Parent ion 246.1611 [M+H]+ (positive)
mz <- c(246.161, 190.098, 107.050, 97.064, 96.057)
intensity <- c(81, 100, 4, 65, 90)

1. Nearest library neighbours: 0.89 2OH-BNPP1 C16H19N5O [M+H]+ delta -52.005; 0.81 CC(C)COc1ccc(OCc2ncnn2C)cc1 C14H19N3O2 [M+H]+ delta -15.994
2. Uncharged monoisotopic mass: 245.1528
3. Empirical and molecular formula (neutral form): C14H19N3O
4. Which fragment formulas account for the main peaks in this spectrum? 190.098 C10H12N3O+, 107.050 C7H7O+, 96.057 C4H6N3+
5. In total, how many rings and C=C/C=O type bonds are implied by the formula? 7
6. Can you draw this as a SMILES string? Cn1ncnc1COc1ccccc1C(C)(C)C
7. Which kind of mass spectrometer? Bruker timsTOF Pro 2
8. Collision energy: stepped 20/40/60 eV
9. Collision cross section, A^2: 160.6
